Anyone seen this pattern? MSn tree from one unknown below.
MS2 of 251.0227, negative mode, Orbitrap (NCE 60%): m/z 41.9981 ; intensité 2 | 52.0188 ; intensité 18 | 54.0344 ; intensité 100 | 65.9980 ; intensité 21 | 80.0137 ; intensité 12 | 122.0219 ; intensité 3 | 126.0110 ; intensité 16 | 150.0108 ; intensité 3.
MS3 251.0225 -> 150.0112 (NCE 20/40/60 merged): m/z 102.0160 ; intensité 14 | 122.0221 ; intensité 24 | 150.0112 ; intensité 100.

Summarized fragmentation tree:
C11H8ClN2O3- -(C3H3NO3)-> C8H5ClN-
Adduct	[M-H]-
Formula	C11H9ClN2O3
Smiles	O=C(O)CC1=NN(c2cccc(Cl)c2)C(=O)C1
